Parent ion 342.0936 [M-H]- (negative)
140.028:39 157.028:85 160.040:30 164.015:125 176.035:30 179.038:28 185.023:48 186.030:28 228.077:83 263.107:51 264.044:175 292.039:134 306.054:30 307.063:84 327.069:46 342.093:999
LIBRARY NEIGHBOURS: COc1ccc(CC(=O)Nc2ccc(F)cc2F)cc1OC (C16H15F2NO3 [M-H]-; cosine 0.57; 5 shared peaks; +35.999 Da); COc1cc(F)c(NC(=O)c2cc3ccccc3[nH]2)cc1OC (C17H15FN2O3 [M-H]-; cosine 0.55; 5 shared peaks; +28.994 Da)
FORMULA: C14H18FN3O4S
GROUPS: methoxy; sulfonamide; benzene ring; pyrazole; aryl fluoride
SMILES: COc1cc(F)c(S(=O)(=O)Nc2ccnn2C(C)C)cc1OC
NAME: 2-fluoro-4,5-dimethoxy-N-[1-(propan-2-yl)-1H-pyrazol-5-yl]benzene-1-sulfonamide
INSTRUMENT: Bruker timsTOF Pro 2
COLLISION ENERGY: stepped 20/40/60 eV
CCS: 176.0
